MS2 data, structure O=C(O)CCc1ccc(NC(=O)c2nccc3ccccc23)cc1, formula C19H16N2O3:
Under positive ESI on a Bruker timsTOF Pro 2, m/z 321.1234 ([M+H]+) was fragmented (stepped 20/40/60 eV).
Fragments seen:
77.040;3[C6H5+] 101.039;7[C8H5+] 128.050;100[C9H6N+] 146.061;2[C9H8NO+]
156.045;10[C10H6NO+] 174.056;7[C10H8NO2+] 303.114;17[C19H15N2O2+] 321.124;17[C19H17N2O3+]
CCS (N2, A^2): 175.8
